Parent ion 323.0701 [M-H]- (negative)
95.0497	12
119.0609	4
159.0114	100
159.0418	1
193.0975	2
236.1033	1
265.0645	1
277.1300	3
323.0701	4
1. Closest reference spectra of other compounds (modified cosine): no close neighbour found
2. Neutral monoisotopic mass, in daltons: 324.0780
3. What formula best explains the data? C14H16N2O5S
4. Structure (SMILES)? Cc1cc(S(=O)(=O)N(CC(=O)O)Cc2cccnc2)c(C)o1
5. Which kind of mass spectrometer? Orbitrap ID-X
6. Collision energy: NCE 20%
